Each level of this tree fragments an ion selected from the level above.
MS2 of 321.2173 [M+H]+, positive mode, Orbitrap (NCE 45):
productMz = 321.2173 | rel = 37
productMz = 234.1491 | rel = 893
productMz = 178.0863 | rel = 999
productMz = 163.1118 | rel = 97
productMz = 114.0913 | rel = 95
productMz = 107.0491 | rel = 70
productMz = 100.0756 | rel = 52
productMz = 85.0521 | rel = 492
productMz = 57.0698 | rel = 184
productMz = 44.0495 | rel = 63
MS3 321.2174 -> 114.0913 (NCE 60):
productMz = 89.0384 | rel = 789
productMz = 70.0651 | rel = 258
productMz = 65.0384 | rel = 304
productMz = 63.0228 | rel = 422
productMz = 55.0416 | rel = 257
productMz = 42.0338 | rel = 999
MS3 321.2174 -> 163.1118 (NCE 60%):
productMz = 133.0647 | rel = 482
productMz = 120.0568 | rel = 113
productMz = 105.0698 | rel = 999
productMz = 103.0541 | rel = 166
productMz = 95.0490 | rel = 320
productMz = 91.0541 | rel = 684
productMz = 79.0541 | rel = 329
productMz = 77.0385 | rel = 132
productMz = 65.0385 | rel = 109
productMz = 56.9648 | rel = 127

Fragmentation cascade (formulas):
C18H29N2O3+ -(C12H17NO2)-> C6H12NO+
C18H29N2O3+ -(C7H14N2O2)-> C11H15O+
Based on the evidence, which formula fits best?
C18H28N2O3
What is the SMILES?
CC(C)(C)c1ccc(OCC(=O)NCCN2CCOCC2)cc1
